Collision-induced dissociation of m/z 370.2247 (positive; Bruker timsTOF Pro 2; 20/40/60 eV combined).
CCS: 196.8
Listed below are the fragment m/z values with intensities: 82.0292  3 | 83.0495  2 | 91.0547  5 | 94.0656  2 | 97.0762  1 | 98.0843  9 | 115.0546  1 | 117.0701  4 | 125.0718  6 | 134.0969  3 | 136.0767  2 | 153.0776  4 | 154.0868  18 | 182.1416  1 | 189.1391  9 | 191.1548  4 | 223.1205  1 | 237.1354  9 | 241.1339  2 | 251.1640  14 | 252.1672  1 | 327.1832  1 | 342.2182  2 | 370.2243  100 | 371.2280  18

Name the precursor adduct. [M+H]+
Provide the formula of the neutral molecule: C20H27N5O2
Q: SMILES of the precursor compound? C1COCCC1n1cc(C(=O)N2CCN(C)C(Cc3ccccc3)C2)nn1
